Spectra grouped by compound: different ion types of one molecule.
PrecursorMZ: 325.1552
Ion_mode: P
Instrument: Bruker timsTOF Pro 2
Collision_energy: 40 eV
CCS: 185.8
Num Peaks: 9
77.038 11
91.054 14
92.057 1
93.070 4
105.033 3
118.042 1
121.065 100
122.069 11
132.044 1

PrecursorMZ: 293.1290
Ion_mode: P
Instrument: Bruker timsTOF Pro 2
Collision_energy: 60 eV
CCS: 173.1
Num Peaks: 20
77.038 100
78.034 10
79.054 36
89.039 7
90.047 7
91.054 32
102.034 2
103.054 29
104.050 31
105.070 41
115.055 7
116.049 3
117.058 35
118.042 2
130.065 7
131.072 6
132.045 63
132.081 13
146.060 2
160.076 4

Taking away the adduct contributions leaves 324.1479 from 325.1552 as [M+H]+, 324.1479 from 293.1290 as [M+H-CH3OH]+.
1. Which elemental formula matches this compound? C19H20N2O3
2. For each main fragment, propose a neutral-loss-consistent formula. from the [M+H]+ precursor, 121.065 C8H9O+, 93.070 C7H9+, 91.054 C7H7+, 77.038 C6H5+
3. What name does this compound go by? 2-[(3,5-dimethylphenoxy)methyl]-5-[methoxy(phenyl)methyl]-1,3,4-oxadiazole
4. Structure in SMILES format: COC(c1ccccc1)c1nnc(COc2cc(C)cc(C)c2)o1
